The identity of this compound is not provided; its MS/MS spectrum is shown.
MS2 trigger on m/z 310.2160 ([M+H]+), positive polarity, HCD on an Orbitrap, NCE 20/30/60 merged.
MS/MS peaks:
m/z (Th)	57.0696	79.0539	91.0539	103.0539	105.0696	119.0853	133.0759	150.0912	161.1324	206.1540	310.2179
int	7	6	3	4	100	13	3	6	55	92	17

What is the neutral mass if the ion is [M+H]+? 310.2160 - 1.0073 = 309.2087 Da.
Accurate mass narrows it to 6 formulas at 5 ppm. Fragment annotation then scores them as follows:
C11H25F2N7O -0.5 ppm, 53%
C21H27NO -1.7 ppm, 99%
C13H29ClFN5 -2.7 ppm, 36%
C14H24FN7 +3.2 ppm, 66%
Checked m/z 206.1540 again - fits C13H20NO+ under C21H27NO, nothing fits under C14H24FN7.
Note: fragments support C21H27NO best. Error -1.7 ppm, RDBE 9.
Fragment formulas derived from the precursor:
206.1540 C13H20NO+, loss of C8H8
161.1324 C12H17+, loss of C9H11NO
119.0853 C9H11+, loss of C12H17NO
105.0696 C8H9+, loss of C13H19NO
57.0696 C4H9+, loss of C17H19NO; butyl cation
Fragment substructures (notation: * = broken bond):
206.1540 *NC(=O)C(C)c1ccc(CC(C)C)cc1
161.1324 *C(C)c1ccc(CC(C)C)cc1
105.0696 *C(C)c1ccccc1
57.0696 *CC(C)C
The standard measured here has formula C21H27NO and structure CC(C)Cc1ccc(C(C)C(=O)NC(C)c2ccccc2)cc1.
